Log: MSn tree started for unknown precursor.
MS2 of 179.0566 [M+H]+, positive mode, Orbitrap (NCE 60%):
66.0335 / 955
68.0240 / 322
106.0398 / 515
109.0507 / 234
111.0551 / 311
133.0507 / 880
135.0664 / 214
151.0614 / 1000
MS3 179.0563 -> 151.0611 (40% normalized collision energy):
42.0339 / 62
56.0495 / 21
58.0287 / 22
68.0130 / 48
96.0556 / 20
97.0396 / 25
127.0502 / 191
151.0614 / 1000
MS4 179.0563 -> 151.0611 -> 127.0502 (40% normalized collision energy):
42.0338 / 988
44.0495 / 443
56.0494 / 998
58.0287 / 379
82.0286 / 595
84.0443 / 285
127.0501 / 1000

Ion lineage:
C7H7N4O2+ -(CO)-> C6H7N4O+
{"formula": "C7H6N4O2", "smiles": "Cc1nc2ncnn2cc1C(=O)O"}
